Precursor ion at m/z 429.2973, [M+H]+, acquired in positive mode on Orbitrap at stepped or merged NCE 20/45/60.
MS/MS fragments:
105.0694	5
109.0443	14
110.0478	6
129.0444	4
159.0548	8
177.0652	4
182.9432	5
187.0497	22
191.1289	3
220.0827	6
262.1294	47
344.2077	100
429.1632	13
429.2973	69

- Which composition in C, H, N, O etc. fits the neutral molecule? C23H36N6O2
- Tentative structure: CC1CN(C2CCCCC2)c2nc3c(c(=O)n(CCN4CCCCC4)c(=O)n3C)n2C1
